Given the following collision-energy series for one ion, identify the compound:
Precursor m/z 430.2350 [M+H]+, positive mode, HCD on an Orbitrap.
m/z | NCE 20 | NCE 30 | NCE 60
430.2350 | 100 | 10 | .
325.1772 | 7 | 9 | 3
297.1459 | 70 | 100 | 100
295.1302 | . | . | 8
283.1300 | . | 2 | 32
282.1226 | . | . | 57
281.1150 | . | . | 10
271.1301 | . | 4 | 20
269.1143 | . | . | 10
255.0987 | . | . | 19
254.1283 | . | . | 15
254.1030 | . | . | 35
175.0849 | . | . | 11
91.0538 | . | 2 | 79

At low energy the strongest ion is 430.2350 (C24H28N7O+), but at high energy 297.1459 (C15H17N6O+) outgrows it.
FRAGMENTS: 297.1459 C15H17N6O+, 283.1300 C14H15N6O+, 282.1226 C14H14N6O+, 281.1150 C14H13N6O+, 271.1301 C13H15N6O+, 255.0987 C12H11N6O+, 254.1030 C13H12N5O+, 175.0849 C8H9N5+
FORMULA: C24H27N7O
SMILES: COc1ccc(Nc2nc(N3CCN(Cc4ccccc4)CC3)nc3c2cnn3C)cc1
